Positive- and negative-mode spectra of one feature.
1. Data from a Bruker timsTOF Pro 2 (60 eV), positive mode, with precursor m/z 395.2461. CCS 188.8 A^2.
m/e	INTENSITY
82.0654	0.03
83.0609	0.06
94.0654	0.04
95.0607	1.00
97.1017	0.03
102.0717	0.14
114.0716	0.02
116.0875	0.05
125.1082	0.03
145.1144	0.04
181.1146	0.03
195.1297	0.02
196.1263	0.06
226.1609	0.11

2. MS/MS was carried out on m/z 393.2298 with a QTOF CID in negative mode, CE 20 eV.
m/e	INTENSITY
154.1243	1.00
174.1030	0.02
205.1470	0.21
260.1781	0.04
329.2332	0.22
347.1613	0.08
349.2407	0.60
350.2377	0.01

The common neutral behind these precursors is 394.2388 from 395.2461 as [M+H]+, 394.2371 from 393.2298 as [M-H]-.
1. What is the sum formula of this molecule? C20H31FN4O3
2. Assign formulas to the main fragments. from the [M-H]- precursor, 349.2407 C19H30FN4O-, 329.2332 C19H29N4O-, 154.1243 C9H16NO-
3. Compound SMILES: CN(CC1CC(F)CN1Cc1nccn1C)C(=O)C1(C(=O)O)CCCCCC1
